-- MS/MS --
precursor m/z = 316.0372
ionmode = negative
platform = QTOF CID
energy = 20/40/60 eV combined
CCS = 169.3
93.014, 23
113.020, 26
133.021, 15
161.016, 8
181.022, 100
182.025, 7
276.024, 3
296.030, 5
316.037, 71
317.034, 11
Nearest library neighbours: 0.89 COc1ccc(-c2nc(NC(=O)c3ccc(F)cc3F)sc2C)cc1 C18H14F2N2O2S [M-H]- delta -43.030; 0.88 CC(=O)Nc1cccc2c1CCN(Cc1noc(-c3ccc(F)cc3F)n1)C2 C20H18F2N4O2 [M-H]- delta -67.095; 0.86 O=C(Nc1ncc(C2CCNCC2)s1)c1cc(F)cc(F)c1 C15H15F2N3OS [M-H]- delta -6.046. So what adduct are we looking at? [M-H]-. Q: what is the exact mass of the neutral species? 317.0434. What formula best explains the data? C15H9F2N3OS. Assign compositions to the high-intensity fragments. 296.030 C15H7FN3OS-, 276.024 C15H6N3OS-, 113.020 C6H3F2-, 93.014 C6H2F-. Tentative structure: O=C(Nc1nc(-c2ccccc2)ns1)c1ccc(F)cc1F.
